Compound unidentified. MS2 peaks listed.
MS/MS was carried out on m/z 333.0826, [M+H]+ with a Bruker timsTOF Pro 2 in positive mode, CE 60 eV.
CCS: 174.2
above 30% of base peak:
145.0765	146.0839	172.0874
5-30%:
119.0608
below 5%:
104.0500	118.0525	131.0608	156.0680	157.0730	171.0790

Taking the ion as [M+H]+, the neutral mass is 333.0826 - 1.0073 = 332.0753 Da.
88 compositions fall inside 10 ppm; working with C15H13FN4O2S (+3.0 ppm; RDBE 11).
Product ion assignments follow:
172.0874 C10H10N3+, loss of C5H4FNO2S
156.0680 C10H8N2+, loss of C5H6FN2O2S
145.0765 C9H9N2+, loss of C6H5FN2O2S
Observed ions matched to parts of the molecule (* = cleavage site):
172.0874 *Nc1cccc(-c2nccn2C)c1
156.0680 *c1cccc(-c2nccn2C)c1
145.0765 *c1cccc(-c2nccn2*)c1
Structure: Cn1ccnc1-c1cccc(NS(=O)(=O)c2cncc(F)c2)c1 (C15H13FN4O2S).
